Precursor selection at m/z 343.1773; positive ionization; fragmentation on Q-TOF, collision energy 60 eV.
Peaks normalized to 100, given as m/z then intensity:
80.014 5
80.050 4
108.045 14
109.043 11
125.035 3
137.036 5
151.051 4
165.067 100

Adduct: [M+H]+
Formula: C18H22N4O3
Smiles: C1COc2c(C)c(C(=O)NCc3ccc(OCC4CC4)nc3)nn2C1
